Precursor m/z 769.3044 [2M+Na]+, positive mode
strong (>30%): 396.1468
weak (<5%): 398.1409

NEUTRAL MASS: 373.1572
FORMULA: C18H23N5O2S
FRAGMENTS: 396.1468 C18H23N5NaO2S+
INSTRUMENT: Bruker timsTOF Pro 2
COLLISION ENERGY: 40 eV
CCS: 274.4
